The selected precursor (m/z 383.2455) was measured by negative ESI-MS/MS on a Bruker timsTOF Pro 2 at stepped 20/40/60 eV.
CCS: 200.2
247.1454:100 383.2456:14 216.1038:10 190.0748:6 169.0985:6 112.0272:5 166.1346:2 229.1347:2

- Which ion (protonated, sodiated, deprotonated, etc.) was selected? [M-H]-
- Which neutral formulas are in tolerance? C22H32N4O2 (+0.7 ppm), C17H33ClN8 (+2.9 ppm), C15H29FN10O (+4.7 ppm), C14H33FN6O5 (+8.1 ppm), C27H32N2 (-9.8 ppm); 38 CHNOPSFCl formulas within 10 ppm
- Molecular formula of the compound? C22H32N4O2
- Which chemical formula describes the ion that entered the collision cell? C22H31N4O2-
- Which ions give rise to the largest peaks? 247.1454 C14H19N2O2-, 216.1038 C13H14NO2-, 190.0748 C10H10N2O2-
- Substance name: N-[(5-tert-butyl-1H-pyrazol-3-yl)methyl]-N,3-dimethyl-2-(phenylformamido)pentanamide
- Output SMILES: CCC(C)C(NC(=O)c1ccccc1)C(=O)N(C)Cc1cc(C(C)(C)C)[nH]n1
